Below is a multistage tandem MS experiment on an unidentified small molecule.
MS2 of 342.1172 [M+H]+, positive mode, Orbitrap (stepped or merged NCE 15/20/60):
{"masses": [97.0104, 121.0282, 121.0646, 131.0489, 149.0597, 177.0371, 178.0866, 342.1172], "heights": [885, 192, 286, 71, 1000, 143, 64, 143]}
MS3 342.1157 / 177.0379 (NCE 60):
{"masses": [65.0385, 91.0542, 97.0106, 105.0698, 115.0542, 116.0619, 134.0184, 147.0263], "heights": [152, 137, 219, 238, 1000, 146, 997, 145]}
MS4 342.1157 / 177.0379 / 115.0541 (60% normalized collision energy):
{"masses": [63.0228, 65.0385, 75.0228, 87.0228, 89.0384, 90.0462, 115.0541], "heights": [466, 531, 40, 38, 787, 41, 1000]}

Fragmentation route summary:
C19H20NO3S+, minus C9H11NO2 gives C10H9OS+, minus CH2OS gives C9H7+
- Based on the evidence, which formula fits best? C19H19NO3S
- Any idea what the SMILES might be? CCOc1ccccc1C(=O)N(Cc1ccoc1)Cc1cccs1
